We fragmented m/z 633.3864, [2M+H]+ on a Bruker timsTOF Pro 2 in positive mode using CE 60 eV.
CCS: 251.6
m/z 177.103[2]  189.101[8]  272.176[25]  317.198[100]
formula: C17H24N4O2
smiles: NC(=O)c1cc(N2CCC(CN3CCCCC3=O)CC2)ccn1
name: 4-{4-[(2-oxopiperidin-1-yl)methyl]piperidin-1-yl}pyridine-2-carboxamide
